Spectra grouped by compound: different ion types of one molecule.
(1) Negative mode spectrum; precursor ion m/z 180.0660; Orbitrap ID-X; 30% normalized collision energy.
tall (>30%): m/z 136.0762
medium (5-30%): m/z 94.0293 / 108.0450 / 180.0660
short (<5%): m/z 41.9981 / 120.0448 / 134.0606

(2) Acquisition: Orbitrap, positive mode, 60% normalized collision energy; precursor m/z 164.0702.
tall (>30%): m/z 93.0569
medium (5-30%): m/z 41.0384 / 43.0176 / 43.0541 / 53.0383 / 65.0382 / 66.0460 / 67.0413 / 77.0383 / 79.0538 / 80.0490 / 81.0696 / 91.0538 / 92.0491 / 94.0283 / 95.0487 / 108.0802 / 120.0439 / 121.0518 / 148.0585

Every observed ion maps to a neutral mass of 181.0733 from 180.0660 as [M-H]-, 181.0735 from 164.0702 as [M+H-H2O]+.
Formula	C9H11NO3
Fragments	from the [M+H-H2O]+ precursor, 121.0518 C7H7NO+, 120.0439 C7H6NO+, 93.0569 C6H7N+, 92.0491 C6H6N+, 41.0384 C3H5+
Smiles	CC(C)c1ccc(C(=O)O)c(=O)[nH]1
